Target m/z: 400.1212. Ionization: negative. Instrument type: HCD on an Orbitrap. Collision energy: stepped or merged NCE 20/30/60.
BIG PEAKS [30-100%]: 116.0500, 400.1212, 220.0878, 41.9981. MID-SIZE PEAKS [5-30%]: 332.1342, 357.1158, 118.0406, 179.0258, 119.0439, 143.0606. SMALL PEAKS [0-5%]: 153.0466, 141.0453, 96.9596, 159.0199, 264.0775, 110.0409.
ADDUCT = [M-H]-
PRECURSOR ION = C22H15FN5O2-
FRAGMENTS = 357.1158 C21H14FN4O-; 220.0878 C14H10N3-; 41.9981 CNO-
NEUTRAL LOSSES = CHNO (isocyanic acid) to 357.1158
FORMULA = C22H16FN5O2
SMILES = NC(=O)c1cc(NC(=O)c2cn(-c3ccccc3)nc2-c2ccncc2)ccc1F
